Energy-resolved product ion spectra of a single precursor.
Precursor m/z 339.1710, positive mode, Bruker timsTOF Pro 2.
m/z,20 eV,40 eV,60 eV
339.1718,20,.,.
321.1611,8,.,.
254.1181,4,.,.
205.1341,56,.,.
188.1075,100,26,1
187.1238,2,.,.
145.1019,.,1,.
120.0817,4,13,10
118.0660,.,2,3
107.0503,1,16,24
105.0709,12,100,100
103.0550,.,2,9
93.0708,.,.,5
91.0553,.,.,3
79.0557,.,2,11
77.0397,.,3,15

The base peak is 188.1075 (C12H14NO+) when the collision energy is low and 105.0709 (C8H9+) when it is high.
Question: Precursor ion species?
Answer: [M+H]+
Question: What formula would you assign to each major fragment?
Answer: 205.1341 C12H17N2O+; 188.1075 C12H14NO+; 120.0817 C8H10N+; 107.0503 C7H7O+; 105.0709 C8H9+; 79.0557 C6H7+; 77.0397 C6H5+
Question: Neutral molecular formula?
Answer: C20H22N2O3
Question: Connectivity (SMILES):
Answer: O=C(Cc1ccccc1O)NCc1ccccc1CN1CCCC1=O
Question: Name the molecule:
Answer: 2-(2-hydroxyphenyl)-N-({2-[(2-oxopyrrolidin-1-yl)methyl]phenyl}methyl)acetamide
